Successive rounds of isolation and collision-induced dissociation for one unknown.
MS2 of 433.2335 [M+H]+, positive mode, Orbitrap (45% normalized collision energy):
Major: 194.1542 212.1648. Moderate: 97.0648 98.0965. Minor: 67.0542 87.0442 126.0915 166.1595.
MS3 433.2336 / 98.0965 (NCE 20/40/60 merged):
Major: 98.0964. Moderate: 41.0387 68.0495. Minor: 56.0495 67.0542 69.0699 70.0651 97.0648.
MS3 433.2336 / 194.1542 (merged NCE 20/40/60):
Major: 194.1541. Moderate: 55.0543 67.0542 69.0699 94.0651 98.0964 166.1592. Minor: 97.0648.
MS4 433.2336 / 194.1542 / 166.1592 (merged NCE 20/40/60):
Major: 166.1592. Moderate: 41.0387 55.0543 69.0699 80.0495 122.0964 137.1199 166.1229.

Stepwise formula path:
C23H33N2O6+, minus C17H21NO6 gives C6H12N+
C23H33N2O6+, minus C11H13NO5 gives C12H20NO+, minus CO gives C11H20N+
Determine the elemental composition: C23H32N2O6. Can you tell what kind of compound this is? Organoheterocyclic compounds / Benzisoxazoles. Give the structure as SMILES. OC1(CN2CCC(COc3noc4cccc(OC5CCOC5)c34)CC2)CCOCC1.
